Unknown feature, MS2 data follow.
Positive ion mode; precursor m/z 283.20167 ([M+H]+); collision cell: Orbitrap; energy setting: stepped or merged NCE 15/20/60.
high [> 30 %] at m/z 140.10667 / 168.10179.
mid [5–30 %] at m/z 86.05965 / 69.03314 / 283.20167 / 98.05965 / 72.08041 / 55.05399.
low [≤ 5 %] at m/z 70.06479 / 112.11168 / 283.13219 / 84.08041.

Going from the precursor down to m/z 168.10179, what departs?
C6H13NO
Write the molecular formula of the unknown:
C15H26N2O3
Please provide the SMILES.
CC(C)C(C(=O)NC1CCC(O)CC1)N1CCCC1=O
